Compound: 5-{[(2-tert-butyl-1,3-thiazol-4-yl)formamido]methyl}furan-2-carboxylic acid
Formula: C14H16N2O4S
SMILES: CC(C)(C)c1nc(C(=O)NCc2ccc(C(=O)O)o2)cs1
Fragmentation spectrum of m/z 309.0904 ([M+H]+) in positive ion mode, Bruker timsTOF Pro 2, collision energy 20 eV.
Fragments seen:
strong (>30%): 125.024 [C6H5O3+]
medium (5-30%): 309.092 [C14H17N2O4S+] 291.080 [C14H15N2O3S+] 197.075 [C9H13N2OS+] 168.049 [C8H10NOS+]
weak (<5%): 185.075 [C8H13N2OS+] 97.030 [C5H5O2+]
CCS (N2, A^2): 169.3
